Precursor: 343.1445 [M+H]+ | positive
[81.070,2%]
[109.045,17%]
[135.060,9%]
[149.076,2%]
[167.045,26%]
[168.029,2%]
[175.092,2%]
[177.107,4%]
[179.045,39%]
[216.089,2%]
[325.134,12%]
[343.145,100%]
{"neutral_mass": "342.1380", "candidate_formulas": "C17H21F3N2S (-1.6 ppm), C19H19FN2O3 (-2.2 ppm), C19H22ClF3 (+3.0 ppm); 36 CHNOPSFCl formulas within 5 ppm", "formula": "C19H19FN2O3", "precursor_ion": "C19H20FN2O3+", "fragments": "179.045 C8H7N2O3+; 167.045 C7H7N2O3+; 109.045 C7H6F+", "smiles": "c1(F)ccc(CC2CCCCN2C(=O)c2cccc(C(=O)O)n2)cc1", "instrument": "Orbitrap ID-X", "collision_energy": "NCE 20"}
